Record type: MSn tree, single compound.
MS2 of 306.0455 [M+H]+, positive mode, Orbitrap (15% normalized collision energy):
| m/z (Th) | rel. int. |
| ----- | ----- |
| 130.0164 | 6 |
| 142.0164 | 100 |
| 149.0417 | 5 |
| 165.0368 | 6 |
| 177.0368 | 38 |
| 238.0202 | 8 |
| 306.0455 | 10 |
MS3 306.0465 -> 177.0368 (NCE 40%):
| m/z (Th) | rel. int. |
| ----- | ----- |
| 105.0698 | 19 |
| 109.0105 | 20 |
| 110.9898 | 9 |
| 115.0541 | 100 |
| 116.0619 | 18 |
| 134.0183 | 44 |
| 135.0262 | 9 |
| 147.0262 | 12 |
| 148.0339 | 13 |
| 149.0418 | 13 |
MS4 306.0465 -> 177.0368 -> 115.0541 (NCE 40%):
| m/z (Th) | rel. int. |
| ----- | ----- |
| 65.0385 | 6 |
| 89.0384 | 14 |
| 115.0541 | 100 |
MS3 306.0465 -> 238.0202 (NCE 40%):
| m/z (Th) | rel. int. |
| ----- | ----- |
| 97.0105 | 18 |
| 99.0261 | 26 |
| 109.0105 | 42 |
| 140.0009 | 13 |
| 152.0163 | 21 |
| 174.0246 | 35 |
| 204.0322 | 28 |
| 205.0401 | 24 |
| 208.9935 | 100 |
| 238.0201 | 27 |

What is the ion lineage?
C14H13ClN3OS+ -(C4H4ClN3)-> C10H9OS+ -(CH2OS)-> C9H7+
C14H13ClN3OS+ -(C4H4O)-> C10H9ClN3S+
1. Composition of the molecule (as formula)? C14H12ClN3OS
2. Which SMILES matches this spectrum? Clc1cnc(NCC(c2ccsc2)c2ccco2)nc1
